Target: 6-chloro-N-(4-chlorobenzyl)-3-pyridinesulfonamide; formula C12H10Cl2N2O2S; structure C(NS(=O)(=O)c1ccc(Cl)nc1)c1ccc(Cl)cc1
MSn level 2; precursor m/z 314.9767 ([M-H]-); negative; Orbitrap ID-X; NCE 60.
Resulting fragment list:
**+++ (above 30% of base peak)** 63.9618 / 64.9696 / 111.9952
**++ (5-30%)** 175.9568
**+ (below 5%)** 89.0138 / 90.0216 / 127.9901 / 155.9848
